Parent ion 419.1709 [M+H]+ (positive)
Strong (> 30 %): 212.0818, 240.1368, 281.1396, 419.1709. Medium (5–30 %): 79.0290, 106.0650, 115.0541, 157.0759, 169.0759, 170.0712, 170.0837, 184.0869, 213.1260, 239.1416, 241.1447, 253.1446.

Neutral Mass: 418.1641
Candidate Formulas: C23H22N4O4 (-1.2 ppm), C10H24ClF5N8O2 (+1.3 ppm), C17H31N4O2PS2 (+2.4 ppm), C17H27ClN4O6 (+4.1 ppm); 77 CHNOPSFCl formulas within 5 ppm
Formula: C23H22N4O4
Fragments: 281.1396 C16H17N4O+, 253.1446 C15H17N4+, 241.1447 C14H17N4+, 213.1260 C13H15N3+, 212.0818 C12H10N3O+, 184.0869 C11H10N3+, 170.0712 C10H8N3+, 79.0290 C4H3N2+
Smiles: O=C(COc1ccc2c(c1)OCO2)Nc1ccc(-c2ccc(N3CCCC3)nn2)cc1
Instrument: Orbitrap ID-X, MSn scans merged into one pseudo-MS2
Collision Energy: merged NCE 20/40/45/60
